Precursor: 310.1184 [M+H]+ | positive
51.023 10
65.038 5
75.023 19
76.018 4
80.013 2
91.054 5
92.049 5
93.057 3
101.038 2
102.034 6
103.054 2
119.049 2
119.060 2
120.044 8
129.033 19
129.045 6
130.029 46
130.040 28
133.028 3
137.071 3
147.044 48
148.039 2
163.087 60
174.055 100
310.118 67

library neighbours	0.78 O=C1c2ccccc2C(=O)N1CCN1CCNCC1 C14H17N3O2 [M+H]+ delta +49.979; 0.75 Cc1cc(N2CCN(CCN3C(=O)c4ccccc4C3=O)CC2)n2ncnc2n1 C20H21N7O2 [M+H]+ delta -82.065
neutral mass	309.1113
candidate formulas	C17H15N3O3 (-0.7 ppm), C11H20ClF4NO2 (-2.4 ppm), C11H16N7O2P (+2.6 ppm); 21 CHNOPSFCl formulas within 5 ppm
formula	C17H15N3O3
fragments	174.055 C10H8NO2+; 163.087 C9H11N2O+; 130.040 C7H4N3+; 130.029 C8H4NO+; 129.033 C9H5O+
groups	imide; benzene ring
smiles	O=C1c2ccccc2C(=O)N1CCn1nc(C2CC2)ccc1=O
instrument	Orbitrap ID-X, MSn scans merged into one pseudo-MS2
collision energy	NCE 20/30/40/60 merged
